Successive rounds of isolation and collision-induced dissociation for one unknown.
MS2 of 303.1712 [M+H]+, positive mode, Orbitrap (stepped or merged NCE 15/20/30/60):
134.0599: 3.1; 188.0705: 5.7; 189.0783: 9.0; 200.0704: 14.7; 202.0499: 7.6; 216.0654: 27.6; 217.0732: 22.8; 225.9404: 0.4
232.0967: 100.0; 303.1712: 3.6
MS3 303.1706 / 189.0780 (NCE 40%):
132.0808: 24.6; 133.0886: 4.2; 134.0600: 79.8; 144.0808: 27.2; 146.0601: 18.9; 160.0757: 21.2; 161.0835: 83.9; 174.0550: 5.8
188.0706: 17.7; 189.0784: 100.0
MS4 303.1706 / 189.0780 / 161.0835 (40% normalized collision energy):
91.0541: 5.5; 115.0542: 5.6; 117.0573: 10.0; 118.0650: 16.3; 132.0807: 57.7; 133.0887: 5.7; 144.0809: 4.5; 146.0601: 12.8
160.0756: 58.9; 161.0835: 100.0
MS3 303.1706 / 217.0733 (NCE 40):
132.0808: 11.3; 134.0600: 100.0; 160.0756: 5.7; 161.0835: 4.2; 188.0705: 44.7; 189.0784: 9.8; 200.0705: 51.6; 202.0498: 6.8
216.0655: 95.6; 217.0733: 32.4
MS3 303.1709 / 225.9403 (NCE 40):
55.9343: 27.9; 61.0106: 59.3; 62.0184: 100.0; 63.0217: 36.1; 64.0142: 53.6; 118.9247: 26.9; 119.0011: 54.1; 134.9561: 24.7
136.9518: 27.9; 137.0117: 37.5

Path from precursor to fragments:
C17H23N2O3+, minus C6H12NO gives C11H11NO2+, minus CO gives C10H11NO+
C17H23N2O3+, minus C5H12N gives C12H11NO3+
Question: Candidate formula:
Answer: C17H22N2O3
Question: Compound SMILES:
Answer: N1(Cc2c(C)[nH]c3c(OC)ccc(OC)c3c2=O)CCCC1
